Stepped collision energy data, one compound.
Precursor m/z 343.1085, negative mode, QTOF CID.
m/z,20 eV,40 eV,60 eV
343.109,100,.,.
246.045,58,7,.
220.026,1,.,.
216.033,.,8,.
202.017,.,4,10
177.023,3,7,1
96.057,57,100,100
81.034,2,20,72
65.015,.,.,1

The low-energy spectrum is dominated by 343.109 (C16H16ClN6O-), the high-energy spectrum by 96.057 (C4H6N3-).
{"adduct": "[M-H]-", "fragments": "246.045 C12H9ClN3O-, 96.057 C4H6N3-", "formula": "C16H17ClN6O", "smiles": "CCc1nncn1CCNC(=O)c1cc(-c2ccccc2Cl)[nH]n1"}
